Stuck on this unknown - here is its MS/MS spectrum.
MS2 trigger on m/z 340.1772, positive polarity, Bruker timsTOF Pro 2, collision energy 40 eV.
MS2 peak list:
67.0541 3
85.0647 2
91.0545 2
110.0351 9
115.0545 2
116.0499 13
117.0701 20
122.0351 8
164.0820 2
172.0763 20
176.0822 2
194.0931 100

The [M+H]+ assignment implies a neutral mass of 340.1772 - 1.0073 = 339.1699 Da.
Formula: C18H21N5O2, +1.2 ppm, RDBE 11 (one of 33 candidates at 10 ppm).
Top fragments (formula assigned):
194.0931 C9H12N3O2+, loss of C9H10N2
122.0351 C5H4N3O+, loss of C13H18N2O
116.0499 C8H6N+, loss of C10H16N4O2
110.0351 C4H4N3O+, loss of C14H18N2O
Each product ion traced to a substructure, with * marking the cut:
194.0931 *C(=O)Nc1ccnn1CC1CCOC1
122.0351 *Cn1nccc1NC(*)=O
116.0499 *Cc1ccc(C#N)cc1
110.0351 *C(=O)Nc1ccnn1*
Solution: 1-[(4-cyanophenyl)methyl]-1-methyl-3-{1-[(oxolan-3-yl)methyl]-1H-pyrazol-5-yl}urea (C18H21N5O2), SMILES CN(Cc1ccc(C#N)cc1)C(=O)Nc1ccnn1CC1CCOC1.
